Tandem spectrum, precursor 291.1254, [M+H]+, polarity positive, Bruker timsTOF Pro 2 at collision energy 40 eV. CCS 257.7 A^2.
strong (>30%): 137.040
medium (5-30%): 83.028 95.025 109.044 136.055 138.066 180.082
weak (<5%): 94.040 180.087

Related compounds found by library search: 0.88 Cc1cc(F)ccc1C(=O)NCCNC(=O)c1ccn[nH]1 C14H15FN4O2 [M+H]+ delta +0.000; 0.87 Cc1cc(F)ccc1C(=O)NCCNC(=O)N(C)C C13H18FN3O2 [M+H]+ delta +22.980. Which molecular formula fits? C14H15FN4O2. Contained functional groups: amide, benzene ring, pyrazole, aryl fluoride. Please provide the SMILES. Cc1ccc(F)c(C(=O)NCCNC(=O)c2ccn[nH]2)c1.
